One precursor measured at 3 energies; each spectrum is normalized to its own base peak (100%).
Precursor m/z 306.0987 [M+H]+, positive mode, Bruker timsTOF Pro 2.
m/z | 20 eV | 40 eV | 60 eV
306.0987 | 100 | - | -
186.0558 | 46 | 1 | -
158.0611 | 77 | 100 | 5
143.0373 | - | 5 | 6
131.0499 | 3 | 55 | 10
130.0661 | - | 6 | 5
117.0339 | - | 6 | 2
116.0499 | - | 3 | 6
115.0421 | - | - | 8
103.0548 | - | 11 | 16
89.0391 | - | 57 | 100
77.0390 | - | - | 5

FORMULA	C16H11N5O2
SMILES	Cn1c(-c2nc(-c3cnccn3)no2)cc2ccccc2c1=O
